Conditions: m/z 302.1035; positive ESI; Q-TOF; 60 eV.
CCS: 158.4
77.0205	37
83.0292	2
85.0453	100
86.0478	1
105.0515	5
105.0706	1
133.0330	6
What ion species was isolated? [M+H]+. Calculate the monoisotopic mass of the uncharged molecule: 301.0959. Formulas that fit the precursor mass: C11H18F3NO3S (+0.9 ppm), C10H17F2NO7 (-3.6 ppm), C14H17F2NO2S (+4.7 ppm), C9H15F4N5S (-7.3 ppm); 37 CHNOPSFCl formulas within 10 ppm. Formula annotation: C11H18F3NO3S. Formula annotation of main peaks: 133.0330 C5H9O2S+, 105.0515 C5H7F2+, 85.0453 C5H6F+, 77.0205 C3H3F2+. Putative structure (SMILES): CC1(NC(=O)CC(C)(C)C(F)(F)F)CCS(=O)(=O)C1.
